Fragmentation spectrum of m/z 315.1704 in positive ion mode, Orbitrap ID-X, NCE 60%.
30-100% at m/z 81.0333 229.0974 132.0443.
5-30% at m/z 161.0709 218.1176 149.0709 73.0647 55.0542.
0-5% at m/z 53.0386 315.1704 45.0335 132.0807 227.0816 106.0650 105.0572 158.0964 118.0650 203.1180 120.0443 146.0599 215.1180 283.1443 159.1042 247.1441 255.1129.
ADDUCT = [M+H]+
FORMULA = C18H22N2O3
GROUPS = amide; methoxy; aniline nitrogen; benzene ring; piperidine; furan
SMILES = COC1CCN(c2ccc(C(=O)NCc3ccco3)cc2)CC1
